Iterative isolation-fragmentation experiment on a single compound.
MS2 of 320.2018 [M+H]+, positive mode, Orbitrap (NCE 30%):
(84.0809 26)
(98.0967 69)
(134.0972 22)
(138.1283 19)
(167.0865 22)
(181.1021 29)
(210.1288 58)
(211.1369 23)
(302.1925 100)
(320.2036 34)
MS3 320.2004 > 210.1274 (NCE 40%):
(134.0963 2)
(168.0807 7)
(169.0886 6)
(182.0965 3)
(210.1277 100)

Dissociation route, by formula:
C22H26NO+ -(C7H10O)-> C15H16N+
- Molecular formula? C22H25NO
- Deduced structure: OC(CC#CCN1CCCCC1)(c1ccccc1)c1ccccc1
